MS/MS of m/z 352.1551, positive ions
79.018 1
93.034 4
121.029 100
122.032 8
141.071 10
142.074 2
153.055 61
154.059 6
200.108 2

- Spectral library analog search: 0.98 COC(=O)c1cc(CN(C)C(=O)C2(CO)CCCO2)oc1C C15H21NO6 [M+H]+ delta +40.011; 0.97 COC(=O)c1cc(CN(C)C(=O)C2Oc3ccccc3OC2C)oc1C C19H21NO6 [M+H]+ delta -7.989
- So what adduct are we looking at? [M+H]+
- Formulas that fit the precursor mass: C15H27Cl2N3O2 (-0.6 ppm), C10H24ClF2N5O4 (-1.9 ppm), C21H21NO4 (+2.2 ppm), C14H23F6NS (+6.5 ppm); 58 CHNOPSFCl formulas within 10 ppm
- Neutral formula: C21H21NO4
- Product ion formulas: 153.055 C8H9O3+; 141.071 C11H9+; 121.029 C7H5O2+; 93.034 C6H5O+
- Candidate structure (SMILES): COC(=O)c1cc(CN(C)C(=O)Cc2ccc3ccccc3c2)oc1C
- Which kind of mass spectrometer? Bruker timsTOF Pro 2
- CE: 40 eV
- CCS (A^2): 191.4
